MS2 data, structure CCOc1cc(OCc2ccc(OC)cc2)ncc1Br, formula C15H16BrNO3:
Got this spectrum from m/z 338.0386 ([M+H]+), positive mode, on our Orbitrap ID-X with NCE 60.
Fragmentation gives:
strong (>30%): 121.064 [C8H9O+]
medium (5-30%): 78.046 [C6H6+] 91.054 [C7H7+] 95.049 [C6H7O+]
